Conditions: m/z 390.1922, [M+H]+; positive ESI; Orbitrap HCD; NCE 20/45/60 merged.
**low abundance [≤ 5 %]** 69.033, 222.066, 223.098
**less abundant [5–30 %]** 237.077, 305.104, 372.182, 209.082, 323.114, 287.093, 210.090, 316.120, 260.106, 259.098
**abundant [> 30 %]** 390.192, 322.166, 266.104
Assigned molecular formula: C22H23N5O2. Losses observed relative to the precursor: H2O (water) to 372.182. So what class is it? Organoheterocyclic compounds > Pyridines and derivatives > Phenylpyridines. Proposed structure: CC1(C)CN(C(=O)c2ccc(-c3cccc4nc(NC(=O)C5CC5)nn34)cc2)C1. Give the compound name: Solcitinib.
